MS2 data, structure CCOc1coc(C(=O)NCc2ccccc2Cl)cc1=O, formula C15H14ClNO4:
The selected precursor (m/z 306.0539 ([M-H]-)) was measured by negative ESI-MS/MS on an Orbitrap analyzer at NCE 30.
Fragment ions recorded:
small peaks, ≤ 5 %:
183.0290 157.0496 166.0055 [C8H5ClNO-] 111.0444 [C6H7O2-]
mid-size peaks, 5–30 %:
82.0054
big peaks, > 30 %:
139.0392 [C7H7O3-] 110.0003
